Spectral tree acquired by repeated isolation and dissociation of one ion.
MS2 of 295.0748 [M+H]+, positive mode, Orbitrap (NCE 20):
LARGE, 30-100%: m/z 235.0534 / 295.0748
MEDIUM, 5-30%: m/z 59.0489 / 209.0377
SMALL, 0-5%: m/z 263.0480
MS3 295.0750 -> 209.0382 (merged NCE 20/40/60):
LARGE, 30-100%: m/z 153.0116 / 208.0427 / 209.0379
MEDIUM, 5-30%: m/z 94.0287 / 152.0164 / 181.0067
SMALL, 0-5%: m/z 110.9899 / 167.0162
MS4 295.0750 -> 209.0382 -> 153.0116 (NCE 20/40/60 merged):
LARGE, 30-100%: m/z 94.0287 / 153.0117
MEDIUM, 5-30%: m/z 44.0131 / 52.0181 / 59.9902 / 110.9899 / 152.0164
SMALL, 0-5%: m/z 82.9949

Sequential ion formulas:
C13H15N2O4S+ -(C4H6O2)-> C9H9N2O2S+ -(C3H4O)-> C6H5N2OS+
FORMULA: C13H14N2O4S
SMILES: COC(C)C(=O)Nc1nc2cc3c(cc2s1)OCCO3
